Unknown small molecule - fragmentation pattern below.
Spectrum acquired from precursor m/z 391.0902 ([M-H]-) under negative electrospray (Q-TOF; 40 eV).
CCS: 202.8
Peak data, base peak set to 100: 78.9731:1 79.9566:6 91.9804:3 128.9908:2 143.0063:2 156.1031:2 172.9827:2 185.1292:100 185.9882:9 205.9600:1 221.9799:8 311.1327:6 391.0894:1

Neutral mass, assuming [M-H]-: 391.0902 + 1.0073 = 392.0975 Da.
Of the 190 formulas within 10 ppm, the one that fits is C16H22ClFN2O4S (+0.5 ppm, RDBE 6).
Annotated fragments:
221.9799 C7H6ClFNO2S-, loss of C9H15NO2
185.1292 C9H17N2O2-, loss of C7H4ClFO2S
79.9566 O3S-, loss of C16H21ClFN2O
Rough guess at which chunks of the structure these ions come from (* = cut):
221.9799 *N(*)S(=O)(=O)Cc1ccc(F)c(Cl)c1
185.1292 *N1CCC(N(CC)CC(=O)O)CC1
Spectrum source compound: CCN(CC(=O)O)C1CCN(S(=O)(=O)Cc2ccc(F)c(Cl)c2)CC1, C16H22ClFN2O4S.
